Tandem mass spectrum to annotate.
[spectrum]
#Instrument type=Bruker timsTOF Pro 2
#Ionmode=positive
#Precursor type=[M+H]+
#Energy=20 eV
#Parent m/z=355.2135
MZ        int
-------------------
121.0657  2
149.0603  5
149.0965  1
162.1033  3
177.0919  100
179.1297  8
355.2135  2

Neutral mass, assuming [M+H]+: 355.2135 - 1.0073 = 354.2062 Da.
Taking C20H26N4O2 from the 41 candidates at 10 ppm (+1.8 ppm error, RDBE 10).
Top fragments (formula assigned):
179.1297 C9H15N4+, loss of C11H12O2
177.0919 C11H13O2+, loss of C9H14N4
162.1033 C9H12N3+, loss of C11H15NO2
149.0603 C9H9O2+, loss of C11H18N4
Candidate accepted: COc1ccc2c(c1)C(NC1CCN(c3ncccn3)CC1)CCCO2, C20H26N4O2.
